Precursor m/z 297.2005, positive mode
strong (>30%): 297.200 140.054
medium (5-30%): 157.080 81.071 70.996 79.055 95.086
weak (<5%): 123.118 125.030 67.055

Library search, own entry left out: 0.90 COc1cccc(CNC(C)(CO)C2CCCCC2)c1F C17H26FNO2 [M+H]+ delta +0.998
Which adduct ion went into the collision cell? [M+H]+
Formula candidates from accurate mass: C21H25F (-2.7 ppm), C16H28N2OS (+3.3 ppm), C15H30ClFO2 (+4.7 ppm), C17H29O2P (+9.1 ppm); 14 CHNOPSFCl formulas within 10 ppm
Neutral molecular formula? C16H28N2OS
Assign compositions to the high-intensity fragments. 157.080 C7H13N2S+; 140.054 C7H10NS+; 81.071 C6H9+
Structure, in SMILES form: CCCc1nc(CNC(CCO)C2CCCCC2)cs1
Best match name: 3-cyclohexyl-3-{[(2-propyl-1,3-thiazol-4-yl)methyl]amino}propan-1-ol
MS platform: Bruker timsTOF Pro 2
Energy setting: stepped 20/40/60 eV
Collision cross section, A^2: 174.9
